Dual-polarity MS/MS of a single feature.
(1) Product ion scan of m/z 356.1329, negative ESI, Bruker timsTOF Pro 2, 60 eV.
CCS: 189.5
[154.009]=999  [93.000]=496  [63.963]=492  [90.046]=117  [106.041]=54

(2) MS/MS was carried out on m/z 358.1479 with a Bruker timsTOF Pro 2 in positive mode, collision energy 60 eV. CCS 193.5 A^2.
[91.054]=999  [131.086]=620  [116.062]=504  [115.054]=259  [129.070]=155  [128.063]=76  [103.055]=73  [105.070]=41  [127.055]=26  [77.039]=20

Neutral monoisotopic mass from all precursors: 357.1402 from 356.1329 as [M-H]-, 357.1406 from 358.1479 as [M+H]+.
Formula: C20H23NO3S
Fragments: from the [M+H]+ precursor, 131.086 C10H11+; 129.070 C10H9+; 116.062 C9H8+; 115.054 C9H7+; 91.054 C7H7+
Smiles: CCS(=O)(=O)c1cccc(CC(=O)NCc2ccc(C3CC3)cc2)c1
